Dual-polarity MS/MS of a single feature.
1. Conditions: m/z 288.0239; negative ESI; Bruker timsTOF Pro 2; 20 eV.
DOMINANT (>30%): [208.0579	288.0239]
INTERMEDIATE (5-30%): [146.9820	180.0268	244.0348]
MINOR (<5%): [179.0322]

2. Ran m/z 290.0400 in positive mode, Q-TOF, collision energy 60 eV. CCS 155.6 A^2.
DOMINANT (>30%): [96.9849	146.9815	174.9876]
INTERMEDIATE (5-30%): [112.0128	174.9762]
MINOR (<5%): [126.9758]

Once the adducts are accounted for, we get 289.0312 from 288.0239 as [M-H]-; 289.0327 from 290.0400 as [M+H]+.
formula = C12H10ClF2NO3
fragments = from the [M+H]+ precursor, 174.9762 C7H2ClF2O+, 146.9815 C6H2ClF2+, 112.0128 C6H2F2+
smiles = O=C(O)C1CCCN1C(=O)c1cc(F)c(F)cc1Cl
